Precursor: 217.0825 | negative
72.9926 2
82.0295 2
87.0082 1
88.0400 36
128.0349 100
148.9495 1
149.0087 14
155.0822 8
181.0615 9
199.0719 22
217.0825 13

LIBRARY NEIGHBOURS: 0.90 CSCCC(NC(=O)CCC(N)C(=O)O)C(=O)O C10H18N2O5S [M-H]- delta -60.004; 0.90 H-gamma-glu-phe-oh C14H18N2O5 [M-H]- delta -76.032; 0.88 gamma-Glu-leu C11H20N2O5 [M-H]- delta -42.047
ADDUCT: [M-H]-
CANDIDATE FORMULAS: C11H19ClS (+0.8 ppm), C8H14N2O5 (-2.3 ppm), C14H12F2 (-4.3 ppm); 4 CHNOPSFCl formulas within 5 ppm
FORMULA: C8H14N2O5
SMILES: CC(NC(=O)CCC(N)C(=O)O)C(=O)O
NAME: Gamma-Glutamylalanine
INSTRUMENT: Orbitrap ID-X
COLLISION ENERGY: NCE 15/20/60 merged
